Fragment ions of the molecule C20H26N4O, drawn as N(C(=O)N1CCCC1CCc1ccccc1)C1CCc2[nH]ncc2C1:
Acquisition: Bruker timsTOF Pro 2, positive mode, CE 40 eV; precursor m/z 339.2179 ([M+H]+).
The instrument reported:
Ion m/z:
81.0703,91.0546,94.0654,98.0605,105.0701,115.0546,117.0703,121.0765,129.0703,131.0863,157.1016,164.0825,174.1279,176.1442,184.1129,202.1237
Abundance:
5,100,8,21,7,6,84,66,9,20,12,26,6,69,19,64
assignment:
C6H9+,C7H7+,C6H8N+,C5H8NO+,C8H9+,C9H7+,C9H9+,C7H9N2+,C10H9+,C10H11+,C12H13+,C8H10N3O+,C12H16N+,C12H18N+,C13H14N+,C13H16NO+
Ion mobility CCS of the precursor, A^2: 183.8
